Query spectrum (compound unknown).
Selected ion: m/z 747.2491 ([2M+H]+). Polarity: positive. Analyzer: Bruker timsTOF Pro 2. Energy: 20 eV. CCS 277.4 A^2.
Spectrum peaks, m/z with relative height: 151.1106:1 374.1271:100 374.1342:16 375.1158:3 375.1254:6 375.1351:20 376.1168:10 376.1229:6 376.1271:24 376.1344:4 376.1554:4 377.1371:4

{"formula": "C19H20ClN3O3", "smiles": "CN1CCc2nc(C=Cc3cc(Cl)c4c(c3)OCCCO4)[nH]c(=O)c2C1"}
